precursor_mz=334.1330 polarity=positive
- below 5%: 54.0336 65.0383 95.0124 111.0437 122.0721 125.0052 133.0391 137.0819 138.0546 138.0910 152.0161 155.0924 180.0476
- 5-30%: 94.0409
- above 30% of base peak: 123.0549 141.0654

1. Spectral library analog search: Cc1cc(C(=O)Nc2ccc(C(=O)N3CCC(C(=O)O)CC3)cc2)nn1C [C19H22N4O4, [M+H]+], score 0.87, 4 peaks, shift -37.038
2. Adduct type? [M+H]+
3. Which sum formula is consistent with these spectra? C15H19N5O2S
4. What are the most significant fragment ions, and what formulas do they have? 123.0549 C6H7N2O+
5. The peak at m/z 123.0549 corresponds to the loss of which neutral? C9H13N3OS
6. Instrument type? Orbitrap ID-X
7. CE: 60% (normalized)
